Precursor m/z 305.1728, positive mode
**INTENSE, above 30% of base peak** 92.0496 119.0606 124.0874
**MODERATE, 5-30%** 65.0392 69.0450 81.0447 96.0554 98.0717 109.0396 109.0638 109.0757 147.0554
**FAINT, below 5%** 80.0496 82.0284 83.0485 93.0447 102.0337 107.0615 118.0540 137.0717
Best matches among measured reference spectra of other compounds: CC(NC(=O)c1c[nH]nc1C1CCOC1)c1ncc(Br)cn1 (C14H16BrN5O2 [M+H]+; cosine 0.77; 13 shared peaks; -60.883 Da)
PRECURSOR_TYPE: [M+H]+
Which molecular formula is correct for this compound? C14H20N6O2
2D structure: C1OCCC1c1n[nH]cc1C(=O)NC(C)c1n[nH]c(CC)n1
Molecule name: N-[1-(5-ethyl-1H-1,2,4-triazol-3-yl)ethyl]-3-(oxolan-3-yl)-1H-pyrazole-4-carboxamide
MS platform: Bruker timsTOF Pro 2
Energy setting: 60 eV
CCS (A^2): 171.6
